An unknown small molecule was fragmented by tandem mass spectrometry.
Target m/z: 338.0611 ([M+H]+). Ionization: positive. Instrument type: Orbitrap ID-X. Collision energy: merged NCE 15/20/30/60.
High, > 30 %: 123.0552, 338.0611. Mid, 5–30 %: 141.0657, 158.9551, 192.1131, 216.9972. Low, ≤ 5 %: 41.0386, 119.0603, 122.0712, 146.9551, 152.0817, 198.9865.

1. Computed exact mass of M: 337.0538
2. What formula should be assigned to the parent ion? C13H17BrN5O+
3. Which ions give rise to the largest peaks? 192.1131 C10H14N3O+, 158.9551 C4H4BrN2+, 123.0552 C6H7N2O+
4. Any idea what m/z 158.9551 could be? C4H4BrN2+
5. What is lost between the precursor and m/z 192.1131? C3H3BrN2
6. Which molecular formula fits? C13H16BrN5O
7. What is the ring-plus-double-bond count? 8
8. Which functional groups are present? amide; pyrazole; aryl bromide
9. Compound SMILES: Cc1cc(C(=O)N2CC(Cn3cc(Br)cn3)C2)nn1C
